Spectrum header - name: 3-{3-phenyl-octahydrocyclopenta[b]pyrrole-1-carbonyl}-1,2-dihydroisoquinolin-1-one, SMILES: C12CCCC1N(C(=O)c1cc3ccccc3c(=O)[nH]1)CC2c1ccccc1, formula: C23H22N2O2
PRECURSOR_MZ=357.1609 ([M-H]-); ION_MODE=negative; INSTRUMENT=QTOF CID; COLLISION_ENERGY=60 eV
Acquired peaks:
**>30%** 144.0456
**5-30%** 115.0432, 116.0508
CCS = 192.8
